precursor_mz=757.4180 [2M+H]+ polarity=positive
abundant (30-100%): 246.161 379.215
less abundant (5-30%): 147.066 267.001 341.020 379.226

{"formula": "C22H26N4O2", "fragments": "246.161 C14H20N3O+", "smiles": "O=C(CCc1ccncc1)N1CCN(C2CCN(c3ccccc3)C2=O)CC1", "instrument": "Bruker timsTOF Pro 2", "collision_energy": "60 eV", "ccs": "253.0"}
